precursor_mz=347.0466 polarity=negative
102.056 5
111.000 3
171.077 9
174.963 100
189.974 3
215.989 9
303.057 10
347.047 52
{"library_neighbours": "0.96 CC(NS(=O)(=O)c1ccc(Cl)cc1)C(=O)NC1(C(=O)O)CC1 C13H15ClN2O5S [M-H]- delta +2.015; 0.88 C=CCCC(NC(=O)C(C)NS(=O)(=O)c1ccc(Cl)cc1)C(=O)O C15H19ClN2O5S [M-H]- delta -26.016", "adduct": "[M-H]-", "neutral_mass": "348.0547", "formula": "C13H17ClN2O5S", "fragments": "303.057 C12H16ClN2O3S-; 215.989 C8H7ClNO2S-; 174.963 C6H4ClO2S-", "name": "2-[2-(4-chlorobenzenesulfonamido)propanamido]butanoic acid", "smiles": "CCC(NC(=O)C(C)NS(=O)(=O)c1ccc(Cl)cc1)C(=O)O", "instrument": "Bruker timsTOF Pro 2", "collision_energy": "20 eV", "ccs": "174.4"}
